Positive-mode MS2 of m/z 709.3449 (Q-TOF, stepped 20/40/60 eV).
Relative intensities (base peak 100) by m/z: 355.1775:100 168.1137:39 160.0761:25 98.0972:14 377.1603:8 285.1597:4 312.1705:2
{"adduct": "[2M+H]+", "formula": "C19H22N4O3", "smiles": "COc1ccc2[nH]cc(CC(=O)N3CCCCCC3c3ncon3)c2c1"}
